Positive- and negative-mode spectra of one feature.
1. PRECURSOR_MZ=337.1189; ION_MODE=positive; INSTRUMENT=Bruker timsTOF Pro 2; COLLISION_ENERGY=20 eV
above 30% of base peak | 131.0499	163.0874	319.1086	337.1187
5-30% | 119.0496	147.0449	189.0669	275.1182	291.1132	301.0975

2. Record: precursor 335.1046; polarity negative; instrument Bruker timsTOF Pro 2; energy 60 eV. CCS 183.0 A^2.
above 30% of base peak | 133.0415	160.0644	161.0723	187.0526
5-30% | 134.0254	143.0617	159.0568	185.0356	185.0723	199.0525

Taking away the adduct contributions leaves 336.1116 from 337.1189 as [M+H]+; 336.1119 from 335.1046 as [M-H]-.
{"formula": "C19H16N2O4", "fragments": "from the [M-H]- precursor, 187.0526 C10H7N2O2-, 185.0356 C10H5N2O2-, 161.0723 C9H9N2O-, 160.0644 C9H8N2O-, 133.0415 C7H5N2O-", "smiles": "O1C(=O)c2ccccc2CC1C(=O)Nc1ccc2c(c1)CCC(=O)N2"}
